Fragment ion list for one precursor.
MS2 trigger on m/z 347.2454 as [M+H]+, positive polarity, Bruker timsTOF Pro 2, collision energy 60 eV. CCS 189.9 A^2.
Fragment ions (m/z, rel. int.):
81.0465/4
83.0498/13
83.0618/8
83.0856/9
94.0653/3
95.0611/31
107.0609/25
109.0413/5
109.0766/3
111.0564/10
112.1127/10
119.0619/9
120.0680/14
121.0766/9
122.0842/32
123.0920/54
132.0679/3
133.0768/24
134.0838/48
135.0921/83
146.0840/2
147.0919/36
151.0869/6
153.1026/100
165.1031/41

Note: [M+H]+ assumed; M = 347.2454 - 1.0073 = 346.2381 Da.
10 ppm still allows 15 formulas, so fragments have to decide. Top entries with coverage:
C12H30N10S +1.6 ppm, 74%
C19H30N4O2 +3.6 ppm, 96%
C14H28F2N8 -6.9 ppm, 74%
C12H27FN10O +8.1 ppm, 88%
Best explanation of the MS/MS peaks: C19H30N4O2 (+3.6 ppm, RDBE 7).
Given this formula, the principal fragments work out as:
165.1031 C9H13N2O+, loss of C10H18N2O
153.1026 C8H13N2O+, loss of C11H18N2O
147.0919 C9H11N2+, loss of C10H20N2O2
135.0921 C8H11N2+, loss of C11H20N2O2
134.0838 C8H10N2+, loss of C11H21N2O2
123.0920 C7H11N2+, loss of C12H20N2O2
122.0842 C7H10N2+, loss of C12H21N2O2
Structure: Cn1ccnc1C1OCCC1CNC(=O)C1CN(C2CCCCC2)C1 (C19H30N4O2).
Stereo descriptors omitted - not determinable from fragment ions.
